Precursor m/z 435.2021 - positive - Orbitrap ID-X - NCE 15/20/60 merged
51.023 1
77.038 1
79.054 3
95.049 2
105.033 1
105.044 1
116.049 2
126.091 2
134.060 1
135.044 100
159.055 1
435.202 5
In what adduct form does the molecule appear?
[M+H]+
Which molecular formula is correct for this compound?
C24H26N4O4
Write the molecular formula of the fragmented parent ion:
C24H27N4O4+
Which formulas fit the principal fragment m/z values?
135.044 C8H7O2+; 79.054 C6H7+
SMILES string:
Cc1ccccc1-c1noc(CC2CCCN(C(=O)NCc3ccc4c(c3)OCO4)C2)n1
